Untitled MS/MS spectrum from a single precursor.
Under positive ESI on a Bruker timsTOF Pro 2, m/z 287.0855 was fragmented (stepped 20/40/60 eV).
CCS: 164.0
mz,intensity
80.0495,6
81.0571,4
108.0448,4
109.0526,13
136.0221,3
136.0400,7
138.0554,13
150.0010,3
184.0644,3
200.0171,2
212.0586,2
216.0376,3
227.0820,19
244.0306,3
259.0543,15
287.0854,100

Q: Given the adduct [M+H]+, what is the neutral mass? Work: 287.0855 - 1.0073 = 286.0782 Da.
For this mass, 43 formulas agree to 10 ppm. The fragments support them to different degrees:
C12H15FN2O3S -1.8 ppm, 92%
C15H14N2O2S +2.2 ppm, 97%
C10H15ClN6S +5.2 ppm, 93%
C12H12F2N2O4 +6.0 ppm, 92%
C8H11FN8OS +7.6 ppm, 97%
Result: C15H14N2O2S (+2.2 ppm, RDBE 10). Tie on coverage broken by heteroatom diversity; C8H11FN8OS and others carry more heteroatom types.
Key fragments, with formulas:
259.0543 C13H11N2O2S+, loss of ethylene (C2H4)
227.0820 C13H11N2O2+, loss of C2H4S
138.0554 C7H8NO2+, loss of C8H7NS
136.0400 C7H6NO2+, loss of C8H9NS
109.0526 C6H7NO+, loss of C9H8NOS
81.0571 C5H7N+, loss of C10H8NO2S
80.0495 C5H6N+, loss of C10H9NO2S
The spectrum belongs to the C15H14N2O2S compound Cn1cc(C(=O)N2CCSc3ccccc32)ccc1=O.
